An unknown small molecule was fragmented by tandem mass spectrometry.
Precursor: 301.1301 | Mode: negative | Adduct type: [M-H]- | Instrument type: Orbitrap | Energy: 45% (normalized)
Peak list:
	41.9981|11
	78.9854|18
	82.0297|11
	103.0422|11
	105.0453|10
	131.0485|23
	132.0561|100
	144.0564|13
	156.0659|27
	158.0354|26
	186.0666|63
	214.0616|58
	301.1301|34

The [M-H]- assignment implies a neutral mass of 301.1301 + 1.0073 = 302.1374 Da.
5 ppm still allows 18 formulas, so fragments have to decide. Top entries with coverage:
C13H20F2N4S -1.0 ppm, 65%
C10H19ClN8O +1.1 ppm, 68%
C15H18N4O3 -1.7 ppm, 95%
C9H19N8O2P +1.7 ppm, 81%
C7H20ClFN8O2 -2.7 ppm, 53%
Selected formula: C15H18N4O3 (error -1.7 ppm, RDBE 9).
Breaking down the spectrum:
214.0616 C11H8N3O2-, loss of C4H9NO
186.0666 C10H8N3O-, loss of C5H9NO2
158.0354 C8H4N3O-, loss of C7H13NO2
156.0659 C7H10NO3-, loss of C8H7N3
144.0564 C8H6N3-, loss of C7H11NO3
132.0561 C7H6N3-, loss of C8H11NO3
131.0485 C7H5N3-, loss of C8H12NO3
Proposed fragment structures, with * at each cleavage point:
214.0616 *C(=O)CC(*)C(=O)Nc1ccc2[nH]ncc2c1
158.0354 *C(=O)Nc1ccc2[nH]ncc2c1
156.0659 *OCCN1CC(C(*)=O)CC1=O
132.0561 *Nc1ccc2[nH]ncc2c1
Hence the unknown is COCCN1CC(C(=O)Nc2ccc3[nH]ncc3c2)CC1=O, corresponding to C15H18N4O3.
